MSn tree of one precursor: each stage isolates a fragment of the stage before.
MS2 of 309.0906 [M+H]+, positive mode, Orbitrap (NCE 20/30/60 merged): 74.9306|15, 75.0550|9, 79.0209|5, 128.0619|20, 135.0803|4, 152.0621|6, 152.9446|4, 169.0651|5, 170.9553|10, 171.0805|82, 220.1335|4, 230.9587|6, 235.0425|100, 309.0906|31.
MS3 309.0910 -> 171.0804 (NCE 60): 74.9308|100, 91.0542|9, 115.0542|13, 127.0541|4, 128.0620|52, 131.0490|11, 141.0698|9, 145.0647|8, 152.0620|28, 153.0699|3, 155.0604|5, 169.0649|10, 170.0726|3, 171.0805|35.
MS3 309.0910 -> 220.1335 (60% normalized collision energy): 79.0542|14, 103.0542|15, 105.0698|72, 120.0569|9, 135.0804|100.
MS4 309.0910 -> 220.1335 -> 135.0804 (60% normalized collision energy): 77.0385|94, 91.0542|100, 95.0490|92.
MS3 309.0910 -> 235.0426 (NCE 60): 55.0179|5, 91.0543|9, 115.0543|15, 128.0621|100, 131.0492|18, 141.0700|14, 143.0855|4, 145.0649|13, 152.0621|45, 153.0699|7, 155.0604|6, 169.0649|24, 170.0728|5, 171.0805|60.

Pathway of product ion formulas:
C14H17N2O4S+ -(C2H6N2O3S)-> C12H11O+
C14H17N2O4S+ -(C2H6N2O)-> C12H11O3S+
MolecularFormula:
C14H16N2O4S
Proposed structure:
c12ccccc1C1NC(=O)N(C)C3(CCCS(=O)(=O)C13)O2
